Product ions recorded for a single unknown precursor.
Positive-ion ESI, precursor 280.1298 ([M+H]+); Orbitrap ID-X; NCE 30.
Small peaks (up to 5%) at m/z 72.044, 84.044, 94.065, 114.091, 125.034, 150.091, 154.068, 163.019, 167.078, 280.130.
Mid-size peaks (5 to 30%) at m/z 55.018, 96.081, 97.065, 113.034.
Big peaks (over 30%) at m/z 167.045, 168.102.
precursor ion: C13H18N3O4+
fragments: 168.102 C9H14NO2+, 167.045 C7H7N2O3+, 55.018 C3H3O+
formula: C13H17N3O4
groups: amide; alcohol; piperidine
smiles: C12CCN(C(=O)CCn3[nH]c(=O)ccc3=O)CC1(O)C2
